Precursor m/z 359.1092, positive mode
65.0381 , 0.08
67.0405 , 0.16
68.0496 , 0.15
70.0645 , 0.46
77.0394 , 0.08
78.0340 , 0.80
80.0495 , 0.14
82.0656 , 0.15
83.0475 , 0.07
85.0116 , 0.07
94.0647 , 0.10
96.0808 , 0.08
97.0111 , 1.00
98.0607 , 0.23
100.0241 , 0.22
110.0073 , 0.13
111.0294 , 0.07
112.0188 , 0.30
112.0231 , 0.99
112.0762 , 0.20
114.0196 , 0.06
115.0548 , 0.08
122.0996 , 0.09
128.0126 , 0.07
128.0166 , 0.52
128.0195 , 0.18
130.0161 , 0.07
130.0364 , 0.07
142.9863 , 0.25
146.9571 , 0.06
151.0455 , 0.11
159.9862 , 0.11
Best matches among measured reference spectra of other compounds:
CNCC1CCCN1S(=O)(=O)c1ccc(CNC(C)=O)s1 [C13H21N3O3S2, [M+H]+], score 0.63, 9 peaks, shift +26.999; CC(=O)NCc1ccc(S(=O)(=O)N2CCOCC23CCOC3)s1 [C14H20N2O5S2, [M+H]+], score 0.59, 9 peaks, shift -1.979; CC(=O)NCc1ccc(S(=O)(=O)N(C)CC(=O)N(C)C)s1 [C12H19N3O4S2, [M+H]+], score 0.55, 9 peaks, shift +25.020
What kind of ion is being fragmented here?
[M+H]+
Possible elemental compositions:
C15H22N2O4S2 (-0.5 ppm), C14H20FN4O2PS (-2.6 ppm), C9H18F4N2O8 (+5.6 ppm), C15H22F4OS2 (-8.1 ppm), C16H12F2N6O2 (+8.2 ppm); 111 CHNOPSFCl formulas within 10 ppm
Elemental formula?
C15H22N2O4S2
Structure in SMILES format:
CC(=O)NCc1ccc(S(=O)(=O)N(CC2CCOC2)C2CC2)s1
Which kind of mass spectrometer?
Bruker timsTOF Pro 2
Which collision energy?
60 eV
Collision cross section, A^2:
174.5
